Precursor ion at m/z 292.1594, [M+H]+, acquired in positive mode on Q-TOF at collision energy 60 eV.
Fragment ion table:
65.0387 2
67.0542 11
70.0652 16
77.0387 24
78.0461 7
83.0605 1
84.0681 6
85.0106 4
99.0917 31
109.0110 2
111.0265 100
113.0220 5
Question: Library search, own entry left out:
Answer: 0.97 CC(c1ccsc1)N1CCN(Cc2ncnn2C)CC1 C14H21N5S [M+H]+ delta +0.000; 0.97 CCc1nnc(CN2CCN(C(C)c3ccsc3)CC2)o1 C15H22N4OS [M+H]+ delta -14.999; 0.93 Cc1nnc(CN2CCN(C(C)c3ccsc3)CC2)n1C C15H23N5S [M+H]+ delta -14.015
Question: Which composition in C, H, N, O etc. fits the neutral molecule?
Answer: C14H21N5S
Question: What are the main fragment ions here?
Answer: 111.0265 C6H7S+; 99.0917 C5H11N2+; 70.0652 C4H8N+
Question: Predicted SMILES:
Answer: CC(c1ccsc1)N1CCN(Cc2nncn2C)CC1
